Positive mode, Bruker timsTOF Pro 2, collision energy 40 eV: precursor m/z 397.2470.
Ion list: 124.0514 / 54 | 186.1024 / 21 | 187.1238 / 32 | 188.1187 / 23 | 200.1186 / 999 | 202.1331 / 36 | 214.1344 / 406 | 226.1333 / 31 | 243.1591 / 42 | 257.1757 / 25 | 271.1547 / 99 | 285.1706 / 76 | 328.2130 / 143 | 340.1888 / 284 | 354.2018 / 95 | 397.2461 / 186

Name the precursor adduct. [M+H]+. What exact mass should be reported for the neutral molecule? 396.2386. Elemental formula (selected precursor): C20H29N8O+. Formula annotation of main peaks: 340.1888 C17H22N7O+; 328.2130 C18H26N5O+; 271.1547 C15H19N4O+; 214.1344 C13H16N3+; 200.1186 C12H14N3+. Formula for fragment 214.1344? C13H16N3+. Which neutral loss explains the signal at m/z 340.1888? C3H7N. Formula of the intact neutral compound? C20H28N8O. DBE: 11. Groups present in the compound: amide; tertiary amine; aniline nitrogen; pyrrolidine; pyrimidine. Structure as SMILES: CN1CC(c2ccnc(N3CCCC3)n2)C2(C1)CN(C(=O)CCn1cncn1)C2.
